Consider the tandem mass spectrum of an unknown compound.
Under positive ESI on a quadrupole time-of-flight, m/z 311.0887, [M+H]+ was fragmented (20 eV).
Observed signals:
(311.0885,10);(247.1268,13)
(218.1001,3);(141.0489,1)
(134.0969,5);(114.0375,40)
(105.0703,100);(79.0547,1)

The [M+H]+ assignment implies a neutral mass of 311.0887 - 1.0073 = 310.0814 Da.
The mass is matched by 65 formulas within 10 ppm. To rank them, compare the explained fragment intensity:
C14H18N2O2S2 +1.5 ppm, 100%
C11H16F2N2O4S +5.0 ppm, 98%
C11H17ClF2N4S -5.3 ppm, 92%
Since C14H18N2O2S2 explains more fragment intensity than any rival, it was chosen (+1.5 ppm, RDBE 7).
Product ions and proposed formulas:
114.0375 C5H8NS+, loss of C9H11NO2S
105.0703 C8H9+, loss of C6H10N2O2S2
Possible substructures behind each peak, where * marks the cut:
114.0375 *Cc1ncc(C)s1
105.0703 *Cc1ccccc1C
The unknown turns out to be N-[2-(5-methyl-1,3-thiazol-2-yl)ethyl]-1-(2-methylphenyl)methanesulfonamide; its formula is C14H18N2O2S2 and its SMILES is Cc1cnc(CCNS(=O)(=O)Cc2ccccc2C)s1.
